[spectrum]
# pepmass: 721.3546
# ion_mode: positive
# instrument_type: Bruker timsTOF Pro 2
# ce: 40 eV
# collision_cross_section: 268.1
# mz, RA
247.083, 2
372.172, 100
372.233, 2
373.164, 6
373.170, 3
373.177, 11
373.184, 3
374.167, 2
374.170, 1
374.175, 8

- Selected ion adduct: [2M+Na]+
- MolecularFormula: C18H27N3O2S
- Best-matching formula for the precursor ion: C36H54N6NaO4S2+
